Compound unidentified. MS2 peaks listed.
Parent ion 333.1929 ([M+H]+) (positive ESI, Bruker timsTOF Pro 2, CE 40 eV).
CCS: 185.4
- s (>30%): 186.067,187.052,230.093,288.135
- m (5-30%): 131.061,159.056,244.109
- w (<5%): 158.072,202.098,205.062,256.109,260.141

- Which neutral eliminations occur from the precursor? C2H7N (dimethylamine or ethylamine) to 288.135
- What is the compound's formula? C17H24N4O3
- Any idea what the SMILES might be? COCCN(CCN(C)C)C(=O)c1coc(-c2ccnc(C)c2)n1
